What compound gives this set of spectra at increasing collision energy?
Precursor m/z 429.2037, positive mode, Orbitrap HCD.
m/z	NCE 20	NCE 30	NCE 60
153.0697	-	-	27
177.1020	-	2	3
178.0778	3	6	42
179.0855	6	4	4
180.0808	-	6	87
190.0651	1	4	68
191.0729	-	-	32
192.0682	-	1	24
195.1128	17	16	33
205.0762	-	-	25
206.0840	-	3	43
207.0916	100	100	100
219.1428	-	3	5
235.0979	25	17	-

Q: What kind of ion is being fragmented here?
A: [M+H-H2O]+
Q: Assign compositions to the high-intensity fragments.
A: 235.0979 C14H11N4+, 207.0916 C14H11N2+, 206.0840 C14H10N2+, 205.0762 C14H9N2+, 195.1128 C10H15N2O2+, 153.0697 C12H9+
Q: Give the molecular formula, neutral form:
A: C24H26N6O3
Q: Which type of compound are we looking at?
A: Biphenyls and derivatives
Q: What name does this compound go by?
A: Olmesartan
Q: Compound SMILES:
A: CCCc1nc(C(C)(C)O)c(C(=O)O)n1Cc1ccc(-c2ccccc2-c2nn[nH]n2)cc1
